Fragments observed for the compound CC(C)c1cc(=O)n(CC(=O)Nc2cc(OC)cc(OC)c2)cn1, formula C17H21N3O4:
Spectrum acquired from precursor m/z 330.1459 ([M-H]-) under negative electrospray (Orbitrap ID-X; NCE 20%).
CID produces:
82.017 6
137.071 6 C7H9N2O-
151.087 41 C8H11N2O-
169.097 3
330.145 100 C17H20N3O4-
